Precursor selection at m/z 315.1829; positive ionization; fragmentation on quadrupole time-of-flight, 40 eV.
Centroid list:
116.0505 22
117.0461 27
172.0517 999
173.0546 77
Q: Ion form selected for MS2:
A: [M+H]+
Q: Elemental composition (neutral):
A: C17H22N4O2
Q: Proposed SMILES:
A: CC(O)CC1CCCCN1C(=O)c1cnn(-c2ccccc2)n1
